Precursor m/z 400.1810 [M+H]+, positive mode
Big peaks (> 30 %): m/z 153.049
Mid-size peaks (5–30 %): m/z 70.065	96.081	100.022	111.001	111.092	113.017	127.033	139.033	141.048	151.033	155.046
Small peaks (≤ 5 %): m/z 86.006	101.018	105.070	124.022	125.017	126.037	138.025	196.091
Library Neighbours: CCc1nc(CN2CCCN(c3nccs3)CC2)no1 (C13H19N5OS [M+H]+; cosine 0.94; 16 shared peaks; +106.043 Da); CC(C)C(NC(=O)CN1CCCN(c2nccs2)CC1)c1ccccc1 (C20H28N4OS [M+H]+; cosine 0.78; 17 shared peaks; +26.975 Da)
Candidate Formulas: C20H25N5O2S (+2.1 ppm), C16H33NO6S2 (-3.0 ppm), C15H31FN3O4PS (-4.9 ppm), C13H25F3N7O2P (-5.6 ppm), C11H26ClF4N7O2 (-8.9 ppm); 93 CHNOPSFCl formulas within 10 ppm
Formula: C20H25N5O2S
Fragments: 153.049 C7H9N2S+, 141.048 C6H9N2S+, 113.017 C4H5N2S+
Name: 1-({3-[(3,5-dimethylphenoxy)methyl]-1,2,4-oxadiazol-5-yl}methyl)-4-(1,3-thiazol-2-yl)-1,4-diazepane
Smiles: Cc1cc(C)cc(OCc2noc(CN3CCCN(c4nccs4)CC3)n2)c1
Instrument: Bruker timsTOF Pro 2
Collision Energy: 60 eV
Ccs: 187.7
